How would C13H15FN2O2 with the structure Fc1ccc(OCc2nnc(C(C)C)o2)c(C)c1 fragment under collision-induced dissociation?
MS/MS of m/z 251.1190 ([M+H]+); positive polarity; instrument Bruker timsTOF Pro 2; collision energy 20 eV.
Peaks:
{"peaks": [[85.0762, 2], [125.0716, 3], [126.0791, 100], [139.0551, 6], [164.0508, 3], [251.1195, 41]]}
CCS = 159.4
